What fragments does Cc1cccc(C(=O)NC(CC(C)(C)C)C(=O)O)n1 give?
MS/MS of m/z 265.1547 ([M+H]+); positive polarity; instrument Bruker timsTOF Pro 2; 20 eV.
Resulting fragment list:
```text
92.050:0.06 C6H6N+,
120.045:0.08 C7H6NO+,
163.087:0.70 C9H11N2O+,
219.150:1.00 C13H19N2O+,
265.156:0.24 C14H21N2O3+
```
CCS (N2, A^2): 167.9
